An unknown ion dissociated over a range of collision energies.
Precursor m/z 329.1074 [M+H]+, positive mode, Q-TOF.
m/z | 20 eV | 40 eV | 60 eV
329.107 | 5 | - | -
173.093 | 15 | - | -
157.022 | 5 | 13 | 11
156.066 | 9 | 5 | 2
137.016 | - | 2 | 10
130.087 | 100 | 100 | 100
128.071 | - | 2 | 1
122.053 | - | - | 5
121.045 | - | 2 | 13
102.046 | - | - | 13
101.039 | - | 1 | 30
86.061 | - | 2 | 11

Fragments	173.093 C7H13N2O3+; 157.022 C8H7ClF+; 130.087 C6H12NO2+; 121.045 C8H6F+; 86.061 C4H8NO+
Formula	C15H18ClFN2O3
Smiles	CC(NC(=O)N1CC2COCC(C1)O2)c1ccc(F)cc1Cl
